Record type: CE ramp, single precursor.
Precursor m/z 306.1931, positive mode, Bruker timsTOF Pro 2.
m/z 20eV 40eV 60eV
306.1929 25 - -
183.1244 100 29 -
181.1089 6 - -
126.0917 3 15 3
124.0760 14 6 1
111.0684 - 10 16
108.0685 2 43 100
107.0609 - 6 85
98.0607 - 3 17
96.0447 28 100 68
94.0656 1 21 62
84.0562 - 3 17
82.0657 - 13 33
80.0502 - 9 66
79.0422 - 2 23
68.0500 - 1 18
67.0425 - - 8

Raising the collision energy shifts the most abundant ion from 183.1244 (C8H15N4O+) to 108.0685 (C6H8N2+).
Determine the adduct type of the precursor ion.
[M+H]+
Which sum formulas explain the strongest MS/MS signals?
183.1244 C8H15N4O+; 126.0917 C7H12NO+; 124.0760 C7H10NO+; 108.0685 C6H8N2+; 107.0609 C6H7N2+; 98.0607 C5H8NO+; 96.0447 C5H6NO+; 94.0656 C6H8N+
What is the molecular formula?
C15H23N5O2
Which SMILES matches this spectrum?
CCc1noc(C)c1CN1CC(OC)C(c2cn(C)nn2)C1
